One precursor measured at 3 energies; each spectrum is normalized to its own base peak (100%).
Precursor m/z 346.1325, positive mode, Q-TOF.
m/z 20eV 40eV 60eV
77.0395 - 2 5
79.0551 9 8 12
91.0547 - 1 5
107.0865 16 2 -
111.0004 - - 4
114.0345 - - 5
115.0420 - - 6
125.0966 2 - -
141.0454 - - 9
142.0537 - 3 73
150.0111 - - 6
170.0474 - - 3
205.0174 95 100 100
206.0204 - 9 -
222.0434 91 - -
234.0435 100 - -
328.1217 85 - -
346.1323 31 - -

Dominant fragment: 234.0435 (C11H9ClN3O+) at low energy, 205.0174 (C10H6ClN2O+) at high energy.
{"adduct": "[M+H]+", "fragments": "328.1217 C18H19ClN3O+, 234.0435 C11H9ClN3O+, 222.0434 C10H9ClN3O+, 205.0174 C10H6ClN2O+, 107.0865 C8H11+, 79.0551 C6H7+", "formula": "C18H20ClN3O2", "smiles": "O=C(c1ccn(-c2ccc(Cl)cc2)n1)N1CCC(O)C12CCCC2"}
